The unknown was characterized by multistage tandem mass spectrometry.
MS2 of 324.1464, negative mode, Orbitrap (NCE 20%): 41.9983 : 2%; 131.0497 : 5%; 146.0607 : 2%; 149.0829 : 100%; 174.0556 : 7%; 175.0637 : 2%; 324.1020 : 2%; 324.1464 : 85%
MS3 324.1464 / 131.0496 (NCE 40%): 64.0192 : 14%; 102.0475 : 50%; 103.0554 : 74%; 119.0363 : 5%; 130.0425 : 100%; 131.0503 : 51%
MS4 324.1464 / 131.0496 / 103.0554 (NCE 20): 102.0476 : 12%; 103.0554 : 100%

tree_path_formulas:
C17H18N5O2-, minus C8H11N5O gives C9H7O-, minus CO gives C8H7-
ADDUCT	[M-H]-
FORMULA	C17H19N5O2
SMILES	CCc1nn(C)c2n[nH]c(NC(=O)C3CCc4cccc(O)c43)c12
